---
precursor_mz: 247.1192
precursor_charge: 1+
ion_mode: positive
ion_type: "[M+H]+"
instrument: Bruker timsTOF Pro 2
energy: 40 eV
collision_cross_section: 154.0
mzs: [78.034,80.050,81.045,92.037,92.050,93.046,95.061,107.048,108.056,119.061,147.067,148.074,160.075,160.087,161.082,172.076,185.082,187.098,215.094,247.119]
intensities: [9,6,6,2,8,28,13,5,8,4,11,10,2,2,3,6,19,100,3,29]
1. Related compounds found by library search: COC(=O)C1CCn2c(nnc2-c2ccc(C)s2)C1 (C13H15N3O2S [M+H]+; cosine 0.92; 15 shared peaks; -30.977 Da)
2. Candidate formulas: C12H14N4O2 (+1.0 ppm), C7H17F3N4S (-2.8 ppm), C12H22OS2 (+2.9 ppm), C7H15ClN8 (+4.5 ppm), C7H14F4N4O (+6.3 ppm); 11 CHNOPSFCl formulas within 10 ppm
3. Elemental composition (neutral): C12H14N4O2
4. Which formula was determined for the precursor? C12H15N4O2+
5. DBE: 8
6. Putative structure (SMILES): c1(-c2nnc3n2CCC(C(=O)OC)C3)ccc[nH]1
